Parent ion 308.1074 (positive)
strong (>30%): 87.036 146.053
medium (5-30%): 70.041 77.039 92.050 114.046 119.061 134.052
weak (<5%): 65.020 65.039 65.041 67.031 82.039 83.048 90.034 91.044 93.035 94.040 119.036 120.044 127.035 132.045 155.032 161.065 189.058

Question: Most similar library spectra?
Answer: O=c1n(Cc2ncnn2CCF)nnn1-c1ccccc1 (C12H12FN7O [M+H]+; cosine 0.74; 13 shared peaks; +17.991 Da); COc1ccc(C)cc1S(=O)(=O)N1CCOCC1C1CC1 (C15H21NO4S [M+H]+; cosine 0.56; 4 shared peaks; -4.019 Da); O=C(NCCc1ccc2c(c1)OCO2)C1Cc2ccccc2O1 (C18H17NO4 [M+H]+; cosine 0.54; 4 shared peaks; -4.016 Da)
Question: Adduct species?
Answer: [M+H]+
Question: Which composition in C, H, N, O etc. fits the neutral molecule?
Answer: C12H11F2N7O
Question: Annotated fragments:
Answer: 146.053 C5H6F2N3+; 134.052 C4H6F2N3+; 70.041 C2H4N3+
Question: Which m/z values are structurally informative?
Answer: 77.039 = phenyl
Question: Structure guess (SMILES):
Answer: O=c1n(Cc2ncnn2CC(F)F)nnn1-c1ccccc1
Question: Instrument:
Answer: Bruker timsTOF Pro 2
Question: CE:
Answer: 60 eV
Question: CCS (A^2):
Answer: 167.2
